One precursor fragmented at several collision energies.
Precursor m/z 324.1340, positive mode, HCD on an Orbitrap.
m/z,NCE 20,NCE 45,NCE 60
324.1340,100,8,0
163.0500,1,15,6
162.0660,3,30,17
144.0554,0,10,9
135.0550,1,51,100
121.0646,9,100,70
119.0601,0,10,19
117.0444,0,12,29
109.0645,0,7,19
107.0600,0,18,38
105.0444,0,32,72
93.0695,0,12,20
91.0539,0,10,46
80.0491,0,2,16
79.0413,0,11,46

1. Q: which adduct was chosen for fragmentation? [M+H]+
2. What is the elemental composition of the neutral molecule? C18H17N3O3
3. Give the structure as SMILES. COc1ccccc1CCC(=O)Nc1cc(-c2cccnc2)no1
4. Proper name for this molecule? 3-(2-METHOXYPHENYL)-N-[3-(PYRIDIN-3-YL)-1,2-OXAZOL-5-YL]PROPANAMIDE
